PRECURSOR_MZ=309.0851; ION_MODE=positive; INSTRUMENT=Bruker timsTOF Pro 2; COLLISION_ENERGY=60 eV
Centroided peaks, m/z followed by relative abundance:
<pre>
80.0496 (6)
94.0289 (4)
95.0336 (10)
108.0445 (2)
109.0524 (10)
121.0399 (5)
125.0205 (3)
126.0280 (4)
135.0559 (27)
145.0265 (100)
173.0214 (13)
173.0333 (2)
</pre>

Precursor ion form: [M+H]+. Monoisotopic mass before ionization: 308.0773. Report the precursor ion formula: C15H12F3N2O2+. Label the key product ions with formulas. 173.0214 C8H4F3O+, 145.0265 C7H4F3+, 121.0399 C6H5N2O+, 109.0524 C6H7NO+, 80.0496 C5H6N+. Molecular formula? C15H11F3N2O2. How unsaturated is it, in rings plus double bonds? 10. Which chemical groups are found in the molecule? amide, benzene ring, pyridine, trifluoromethyl. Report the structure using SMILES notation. O=C(c1ccc(C(F)(F)F)cc1)N1CCOc2ccncc21.
